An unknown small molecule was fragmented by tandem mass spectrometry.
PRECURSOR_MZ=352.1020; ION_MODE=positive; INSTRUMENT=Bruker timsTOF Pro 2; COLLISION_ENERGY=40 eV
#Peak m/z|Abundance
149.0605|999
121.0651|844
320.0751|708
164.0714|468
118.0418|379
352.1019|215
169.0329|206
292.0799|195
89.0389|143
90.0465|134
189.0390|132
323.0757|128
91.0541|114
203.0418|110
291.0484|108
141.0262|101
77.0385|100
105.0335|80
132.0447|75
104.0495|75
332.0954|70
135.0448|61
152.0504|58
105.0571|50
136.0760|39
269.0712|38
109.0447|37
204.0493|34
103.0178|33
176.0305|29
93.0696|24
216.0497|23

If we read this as [M+H]+, the neutral should be 352.1020 - 1.0073 = 351.0947 Da.
formula_candidates=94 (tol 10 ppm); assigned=C15H12F3N5O2; error=+1.2 ppm; rdbe=11
Key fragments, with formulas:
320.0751 C14H9F3N5O+, loss of methanol (CH4O)
292.0799 C13H9F3N5+, loss of C2H4O2
189.0390 C6H4F3N4+, loss of C9H9NO2
164.0714 C9H10NO2+, loss of C6H3F3N4
149.0605 C9H9O2+, loss of C6H4F3N5
121.0651 C8H9O+, loss of C7H4F3N5O
91.0541 C7H7+, loss of C8H6F3N5O2; benzyl/tropylium
89.0389 C7H5+, loss of C8H8F3N5O2
77.0385 C6H5+, loss of C9H8F3N5O2; phenyl
Substructures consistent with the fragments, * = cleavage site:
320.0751 *C(=O)c1ccc(CNc2ccc3nnc(C(F)(F)F)n3n2)cc1
292.0799 *c1ccc(CNc2ccc3nnc(C(F)(F)F)n3n2)cc1
189.0390 *c1ccc2nnc(C(F)(F)F)n2n1
164.0714 *NCc1ccc(C(=O)OC)cc1
The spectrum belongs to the C15H12F3N5O2 compound c1cc(C(=O)OC)ccc1CNc1ccc2nnc(C(F)(F)F)n2n1.
